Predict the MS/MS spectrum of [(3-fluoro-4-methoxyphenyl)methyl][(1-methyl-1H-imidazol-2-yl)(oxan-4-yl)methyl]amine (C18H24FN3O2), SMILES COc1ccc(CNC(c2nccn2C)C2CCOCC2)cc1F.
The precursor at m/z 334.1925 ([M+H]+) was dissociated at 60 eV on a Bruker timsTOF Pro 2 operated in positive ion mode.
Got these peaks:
MINOR [up to 5%]: m/z 119.0609 109.0454 81.0451
INTERMEDIATE [5 to 30%]: m/z 161.1083 159.0922 146.0845 145.0767 121.0761 120.0686 105.0336 96.0685 96.0373 95.0609 77.0389
DOMINANT [over 30%]: m/z 149.1081 147.0922 139.0560 134.0844 133.0766 83.0607
Ion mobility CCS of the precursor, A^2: 176.2
